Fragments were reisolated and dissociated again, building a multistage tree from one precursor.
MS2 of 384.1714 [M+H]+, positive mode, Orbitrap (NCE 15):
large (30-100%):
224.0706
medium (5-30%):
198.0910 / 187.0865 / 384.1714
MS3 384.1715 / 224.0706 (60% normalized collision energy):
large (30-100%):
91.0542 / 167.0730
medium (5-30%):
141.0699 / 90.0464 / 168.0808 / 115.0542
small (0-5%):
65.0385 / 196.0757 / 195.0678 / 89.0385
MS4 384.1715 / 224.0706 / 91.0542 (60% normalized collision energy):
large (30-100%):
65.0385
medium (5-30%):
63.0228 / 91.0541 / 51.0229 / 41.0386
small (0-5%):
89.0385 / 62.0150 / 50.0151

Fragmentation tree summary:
C24H22N3O2+, minus C10H12N2 gives C14H10NO2+, minus C7H3NO2 gives C7H7+
formula	C24H21N3O2
smiles	O=C(NCCc1c[nH]c2ccccc12)c1cc2occc2n1Cc1ccccc1
